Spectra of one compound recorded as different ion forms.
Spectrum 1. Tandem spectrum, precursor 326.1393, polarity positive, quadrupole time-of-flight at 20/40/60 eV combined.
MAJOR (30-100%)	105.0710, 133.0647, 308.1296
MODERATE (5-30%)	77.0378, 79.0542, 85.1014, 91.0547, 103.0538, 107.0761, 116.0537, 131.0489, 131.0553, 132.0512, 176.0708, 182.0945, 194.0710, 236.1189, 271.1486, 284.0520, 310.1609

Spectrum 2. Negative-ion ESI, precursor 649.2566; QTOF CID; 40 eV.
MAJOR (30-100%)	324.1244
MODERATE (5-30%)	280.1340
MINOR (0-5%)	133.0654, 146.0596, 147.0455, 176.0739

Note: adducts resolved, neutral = 325.1320 from 326.1393 as [M+H]+; 325.1319 from 649.2566 as [2M-H]-.
Predicted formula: C19H19NO4
Can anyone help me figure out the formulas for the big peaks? from the [M+H]+ precursor, 308.1296 C19H18NO3+, 133.0647 C9H9O+, 105.0710 C8H9+, 103.0538 C8H7+, 79.0542 C6H7+
Annotation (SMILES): c1ccc(C(=O)O)cc1CCNC(=O)C1COc2ccccc2C1
